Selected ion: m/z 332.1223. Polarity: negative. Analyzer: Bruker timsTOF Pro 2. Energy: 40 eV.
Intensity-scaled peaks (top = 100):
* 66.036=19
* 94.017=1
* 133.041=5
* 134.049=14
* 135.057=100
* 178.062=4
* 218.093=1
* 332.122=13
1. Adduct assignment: [M-H]-
2. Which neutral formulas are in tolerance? C12H23N5O2S2 (+0.8 ppm), C14H18F3N3O3 (-1.3 ppm), C17H17F2N3O2 (+2.1 ppm), C22H17F2N (-10.0 ppm); 53 CHNOPSFCl formulas within 10 ppm
3. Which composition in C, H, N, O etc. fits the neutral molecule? C17H17F2N3O2
4. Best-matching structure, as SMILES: CC(C)(NC(=O)c1cc(=O)[nH]c(C2CC2)n1)c1ccc(F)c(F)c1
